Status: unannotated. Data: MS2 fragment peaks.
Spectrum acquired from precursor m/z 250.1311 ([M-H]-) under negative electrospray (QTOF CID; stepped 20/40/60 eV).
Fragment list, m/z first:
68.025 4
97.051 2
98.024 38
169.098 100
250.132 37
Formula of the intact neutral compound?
C11H17N5O2
Any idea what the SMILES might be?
C(=O)(NCc1c[nH]nn1)C1CC(=O)N(C(C)C)C1
